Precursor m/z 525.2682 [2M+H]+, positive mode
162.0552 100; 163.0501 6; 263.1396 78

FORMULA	C14H18N2O3
SMILES	CC(=O)Nc1cccc(C(=O)N2CCOC(C)C2)c1
INSTRUMENT	Bruker timsTOF Pro 2
COLLISION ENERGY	40 eV
CCS	220.0
